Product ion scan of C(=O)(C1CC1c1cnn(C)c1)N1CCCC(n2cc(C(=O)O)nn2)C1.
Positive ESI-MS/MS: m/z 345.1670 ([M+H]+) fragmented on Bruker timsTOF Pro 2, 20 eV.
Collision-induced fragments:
30-100%: 84.0816 [C5H10N+]	149.0714 [C8H9N2O+]	232.1450 [C13H18N3O+]
5-30%: 121.0767 [C7H9N2+]	153.1140 [C7H13N4+]	301.1784 [C15H21N6O+]	345.1661 [C16H21N6O3+]
0-5%: 95.0612 [C5H7N2+]
Ion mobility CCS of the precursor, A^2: 178.8
